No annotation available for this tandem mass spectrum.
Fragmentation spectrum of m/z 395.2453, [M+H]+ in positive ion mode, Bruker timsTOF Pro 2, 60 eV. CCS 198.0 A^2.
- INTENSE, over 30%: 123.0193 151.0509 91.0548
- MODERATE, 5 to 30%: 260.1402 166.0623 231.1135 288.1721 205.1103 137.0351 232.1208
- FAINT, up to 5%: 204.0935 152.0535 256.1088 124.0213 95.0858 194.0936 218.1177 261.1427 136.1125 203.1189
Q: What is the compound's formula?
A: C23H30N4O2
Q: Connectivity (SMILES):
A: O=C(c1cnn2c1OCCC2)N1CCN(Cc2ccccc2)C2(CCCCC2)C1
